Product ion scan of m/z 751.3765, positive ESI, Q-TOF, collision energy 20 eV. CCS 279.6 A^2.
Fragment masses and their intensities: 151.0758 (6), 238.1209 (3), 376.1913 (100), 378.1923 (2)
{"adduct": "[2M+H]+", "formula": "C24H25NO3", "precursor_ion": "C48H51N2O6+", "fragments": "376.1913 C24H26NO3+, 238.1209 C16H16NO+, 151.0758 C9H11O2+", "smiles": "N(Cc1ccc(OC)c(OC)c1)C(=O)CC(c1ccccc1)c1ccccc1"}
